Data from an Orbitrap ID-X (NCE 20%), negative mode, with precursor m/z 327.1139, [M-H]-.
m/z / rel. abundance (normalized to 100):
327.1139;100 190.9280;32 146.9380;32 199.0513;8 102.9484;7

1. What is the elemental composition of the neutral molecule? C21H16N2O2
2. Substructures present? amide; benzene ring; pyridine; furan
3. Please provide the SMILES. O=C(NCc1cncc(-c2ccco2)c1)c1cccc2ccccc12
